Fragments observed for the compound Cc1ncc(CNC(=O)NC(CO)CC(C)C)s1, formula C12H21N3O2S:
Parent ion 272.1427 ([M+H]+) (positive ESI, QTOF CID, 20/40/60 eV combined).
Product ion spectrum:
# Product m/z,I,annotation
70.9955,3,
83.0860,6,C6H11+
88.0220,6,
100.0221,31,C4H6NS+
112.0220,32,C5H6NS+
113.0296,34,C5H7NS+
118.1229,62,C6H16NO+
155.0279,100,C6H7N2OS+
272.1431,28,C12H22N3O2S+
CCS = 168.3
